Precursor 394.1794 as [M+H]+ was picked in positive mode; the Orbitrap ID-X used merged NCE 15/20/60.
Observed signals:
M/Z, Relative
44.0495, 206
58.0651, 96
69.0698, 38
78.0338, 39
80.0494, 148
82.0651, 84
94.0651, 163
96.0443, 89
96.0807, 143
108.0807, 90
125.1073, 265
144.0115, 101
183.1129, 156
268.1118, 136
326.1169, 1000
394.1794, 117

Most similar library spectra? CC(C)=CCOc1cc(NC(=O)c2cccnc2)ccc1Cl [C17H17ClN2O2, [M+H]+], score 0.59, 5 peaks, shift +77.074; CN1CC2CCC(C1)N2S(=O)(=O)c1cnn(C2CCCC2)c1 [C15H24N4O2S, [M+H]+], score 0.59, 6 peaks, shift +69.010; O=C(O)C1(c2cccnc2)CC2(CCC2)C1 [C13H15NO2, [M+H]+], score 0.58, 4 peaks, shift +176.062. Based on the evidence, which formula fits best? C19H27N3O4S. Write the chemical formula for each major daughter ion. 326.1169 C14H20N3O4S+; 268.1118 C12H18N3O2S+; 183.1129 C9H15N2O2+; 125.1073 C7H13N2+; 96.0807 C6H10N+; 94.0651 C6H8N+; 80.0494 C5H6N+; 44.0495 C2H6N+. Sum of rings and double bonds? 8. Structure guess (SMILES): CC12CN(C(=O)COC3CCCC3)CC1CN(S(=O)(=O)c1cccnc1)C2.
